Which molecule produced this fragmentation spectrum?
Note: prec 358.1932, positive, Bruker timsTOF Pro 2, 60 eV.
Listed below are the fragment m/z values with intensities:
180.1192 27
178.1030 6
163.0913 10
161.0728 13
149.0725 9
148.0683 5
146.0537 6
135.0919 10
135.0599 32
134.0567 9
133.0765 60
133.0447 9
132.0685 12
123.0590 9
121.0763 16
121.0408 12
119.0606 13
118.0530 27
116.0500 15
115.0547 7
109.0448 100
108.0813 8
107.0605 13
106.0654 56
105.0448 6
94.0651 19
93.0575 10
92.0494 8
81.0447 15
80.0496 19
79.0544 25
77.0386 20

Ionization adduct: [M+H]+
Give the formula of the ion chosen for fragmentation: C20H25FN3O2+
Fragment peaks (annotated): 180.1192 C11H15FN+, 135.0599 C9H8F+, 133.0765 C8H9N2+, 109.0448 C7H6F+, 106.0654 C7H8N+
Which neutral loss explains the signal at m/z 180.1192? C9H10N2O2
Which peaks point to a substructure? 109.0448 = fluorobenzyl, 77.0386 = phenyl
Assigned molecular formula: C20H24FN3O2
Which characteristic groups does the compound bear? amide, benzene ring, pyrrolidine, pyrazole, aryl fluoride
Inferred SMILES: O=C(c1c[nH]nc1C1CCOCC1)N1CCC(Cc2ccc(F)cc2)C1
